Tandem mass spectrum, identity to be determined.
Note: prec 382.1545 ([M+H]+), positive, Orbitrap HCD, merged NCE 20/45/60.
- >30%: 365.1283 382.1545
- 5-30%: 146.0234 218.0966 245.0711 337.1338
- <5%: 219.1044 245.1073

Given [M+H]+, one obtains M = 382.1545 - 1.0073 = 381.1472 Da.
The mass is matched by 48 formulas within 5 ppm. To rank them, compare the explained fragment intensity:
C14H17F2N9O2 -0.3 ppm, 100%
C24H19N3O2 -1.3 ppm, 100%
C15H21FN7O2P -1.6 ppm, 100%
C13H21F6N3O3 -3.9 ppm, 96%
Result: C24H19N3O2 (-1.3 ppm, RDBE 17). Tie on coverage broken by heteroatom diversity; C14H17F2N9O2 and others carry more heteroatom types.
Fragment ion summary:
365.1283 C24H17N2O2+, loss of ammonia (H3N)
337.1338 C23H17N2O+, loss of formamide (or NH3 + CO) (CH3NO)
245.1073 C17H13N2+, loss of C7H7NO2
245.0711 C16H9N2O+, loss of C8H11NO
219.1044 C16H13N+, loss of C8H7N2O2
218.0966 C16H12N+, loss of C8H8N2O2
146.0234 C8H4NO2+, loss of C16H16N2
Substructures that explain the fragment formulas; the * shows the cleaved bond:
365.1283 *C(=O)c1ccccc1NC(=O)c1cc(-c2ccc(C)cc2)nc2ccccc12
337.1338 *c1ccccc1NC(=O)c1cc(-c2ccc(C)cc2)nc2ccccc12
219.1044 *c1cc(-c2ccc(C)cc2)nc2ccccc12
218.0966 *c1cc(-c2ccc(C)cc2)nc2ccccc12
Structure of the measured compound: N-(2-carbamoylphenyl)-2-(4-methylphenyl)quinoline-4-carboxamide, C24H19N3O2, Cc1ccc(-c2cc(C(=O)Nc3ccccc3C(N)=O)c3ccccc3n2)cc1.
